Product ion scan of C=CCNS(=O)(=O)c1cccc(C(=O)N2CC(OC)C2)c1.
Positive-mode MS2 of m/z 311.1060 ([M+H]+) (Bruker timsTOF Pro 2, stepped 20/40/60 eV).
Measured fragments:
- Intense: 105.0340, 168.9960, 184.0071, 224.0381, 311.1065
- Moderate: 75.0234, 77.0391, 93.0338, 104.0261, 115.0548, 120.0211, 121.0289, 190.0866, 226.0355
- Faint: 117.0611, 132.0459
CCS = 175.0
